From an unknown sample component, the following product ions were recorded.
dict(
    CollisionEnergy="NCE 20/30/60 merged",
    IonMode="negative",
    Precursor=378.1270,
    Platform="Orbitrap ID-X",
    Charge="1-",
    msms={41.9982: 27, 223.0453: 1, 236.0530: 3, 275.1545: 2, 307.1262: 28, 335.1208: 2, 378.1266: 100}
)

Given [M-H]-, one obtains M = 378.1270 + 1.0073 = 379.1343 Da.
Taking C21H21N3O2S from the 60 candidates at 5 ppm (-3.1 ppm error, RDBE 13).
Subformula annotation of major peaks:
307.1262 C19H19N2S-, loss of C2HNO2
41.9982 CNO-, loss of C20H20N2OS; cyanate
Q: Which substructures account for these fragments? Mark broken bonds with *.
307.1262 *SC(*)=Cc1cccc(-c2ccccc2)c1N1CCCC(N)C1
Best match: C1CC(N)CN(c2c(C=C3SC(=O)NC3=O)cccc2-c2ccccc2)C1 [C21H21N3O2S]
Into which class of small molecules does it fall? Phenylpiperidines
